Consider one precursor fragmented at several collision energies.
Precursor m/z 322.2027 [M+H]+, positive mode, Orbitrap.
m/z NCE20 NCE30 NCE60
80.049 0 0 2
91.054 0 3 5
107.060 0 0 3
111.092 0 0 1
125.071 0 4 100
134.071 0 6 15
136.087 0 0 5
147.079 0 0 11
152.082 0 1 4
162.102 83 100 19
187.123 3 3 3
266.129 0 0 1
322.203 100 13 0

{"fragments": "162.102 C9H12N3+, 147.079 C8H9N3+, 134.071 C7H8N3+", "formula": "C19H23N5", "smiles": "CCc1cnc(N2CC(n3c(C(C)C)nc4ccccc43)C2)nc1"}
